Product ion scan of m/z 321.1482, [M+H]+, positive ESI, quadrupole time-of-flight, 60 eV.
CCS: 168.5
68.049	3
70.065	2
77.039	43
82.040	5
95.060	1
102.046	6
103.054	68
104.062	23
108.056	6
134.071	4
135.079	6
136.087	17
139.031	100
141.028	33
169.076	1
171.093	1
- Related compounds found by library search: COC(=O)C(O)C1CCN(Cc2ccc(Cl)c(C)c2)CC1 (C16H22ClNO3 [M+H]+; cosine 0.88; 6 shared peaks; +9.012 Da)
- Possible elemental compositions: C16H21ClN4O (+1.7 ppm), C14H20N6OS (-3.1 ppm), C17H24N2S2 (+8.8 ppm); 43 CHNOPSFCl formulas within 10 ppm
- What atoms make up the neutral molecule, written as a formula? C16H21ClN4O
- Which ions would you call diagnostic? 77.039 = phenyl
- Structure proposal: COCc1nc2n(n1)CCCC2NCc1ccc(C)c(Cl)c1
